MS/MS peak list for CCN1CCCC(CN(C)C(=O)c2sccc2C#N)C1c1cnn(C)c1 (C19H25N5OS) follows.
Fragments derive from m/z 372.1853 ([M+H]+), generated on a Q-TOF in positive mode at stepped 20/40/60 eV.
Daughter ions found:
strong (>30%): 372.186 135.986 95.061 135.092
medium (5-30%): 206.166 161.108 299.133 124.112 149.108 108.081
weak (<5%): 94.065 120.068 110.096 192.150 179.028
